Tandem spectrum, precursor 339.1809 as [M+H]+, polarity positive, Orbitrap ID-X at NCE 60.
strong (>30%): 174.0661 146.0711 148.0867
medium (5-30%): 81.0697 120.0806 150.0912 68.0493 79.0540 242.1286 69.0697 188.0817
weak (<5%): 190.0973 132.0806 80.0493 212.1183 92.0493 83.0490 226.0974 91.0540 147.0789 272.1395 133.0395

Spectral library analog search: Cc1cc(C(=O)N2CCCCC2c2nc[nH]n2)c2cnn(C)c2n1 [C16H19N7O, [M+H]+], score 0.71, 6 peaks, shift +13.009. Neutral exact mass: 338.1743. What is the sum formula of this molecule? C19H22N4O2. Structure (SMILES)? Cc1nc2ccc(NC(=O)CC3(n4cccc4)CCOCC3)cc2[nH]1.
